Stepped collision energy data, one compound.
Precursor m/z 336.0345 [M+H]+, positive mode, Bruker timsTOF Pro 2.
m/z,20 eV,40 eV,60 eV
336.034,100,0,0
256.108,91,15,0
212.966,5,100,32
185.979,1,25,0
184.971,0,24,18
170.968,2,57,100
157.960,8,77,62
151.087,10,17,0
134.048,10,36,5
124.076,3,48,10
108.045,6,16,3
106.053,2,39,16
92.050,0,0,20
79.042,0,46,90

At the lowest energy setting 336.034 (C14H15BrN3O2+) is the base peak; at the highest, 170.968 (C6H6BrN+) is.
Fragments	256.108 C14H14N3O2+, 212.966 C7H6BrN2O+, 185.979 C6H7BrN2+, 184.971 C6H6BrN2+, 170.968 C6H6BrN+, 157.960 C5H5BrN+, 151.087 C8H11N2O+, 134.048 C7H6N2O+
Formula	C14H14BrN3O2
Smiles	O=C(NCc1ccncc1Br)c1noc2c1CCCC2
Name	N-[(3-bromopyridin-4-yl)methyl]-4,5,6,7-tetrahydro-1,2-benzoxazole-3-carboxamide
